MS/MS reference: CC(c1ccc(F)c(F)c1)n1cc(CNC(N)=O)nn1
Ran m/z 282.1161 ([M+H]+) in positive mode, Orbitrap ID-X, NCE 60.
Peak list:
{"mz_values": [44.0493, 54.0336, 75.0226, 82.0396, 91.0538, 99.0661, 101.0382, 115.0350, 119.0488, 121.0444, 129.0443, 139.0351, 141.0507], "intensity_values": [58, 999, 22, 149, 325, 261, 49, 72, 171, 322, 264, 38, 797]}
